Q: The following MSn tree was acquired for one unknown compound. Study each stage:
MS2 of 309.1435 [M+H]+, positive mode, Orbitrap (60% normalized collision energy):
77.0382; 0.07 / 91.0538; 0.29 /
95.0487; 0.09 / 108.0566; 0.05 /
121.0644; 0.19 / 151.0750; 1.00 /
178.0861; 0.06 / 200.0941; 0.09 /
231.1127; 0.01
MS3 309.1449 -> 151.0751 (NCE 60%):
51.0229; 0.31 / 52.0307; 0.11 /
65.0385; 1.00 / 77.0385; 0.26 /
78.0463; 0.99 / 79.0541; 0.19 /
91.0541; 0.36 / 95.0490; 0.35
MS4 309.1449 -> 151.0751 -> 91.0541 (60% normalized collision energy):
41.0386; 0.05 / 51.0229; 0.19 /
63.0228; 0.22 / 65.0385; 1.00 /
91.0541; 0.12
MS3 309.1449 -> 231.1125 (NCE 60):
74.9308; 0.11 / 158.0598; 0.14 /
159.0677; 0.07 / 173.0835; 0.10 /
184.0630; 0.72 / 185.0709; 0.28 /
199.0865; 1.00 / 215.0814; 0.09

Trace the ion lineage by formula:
C15H21N2O5+ -(C6H10N2O3)-> C9H11O2+ -(C2H4O2)-> C7H7+
C15H21N2O5+ -(C2H6O3)-> C13H15N2O2+
Give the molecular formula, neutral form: C15H20N2O5
Any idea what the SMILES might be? COc1cc(CN2CCNC(=O)C2CC(=O)O)cc(OC)c1
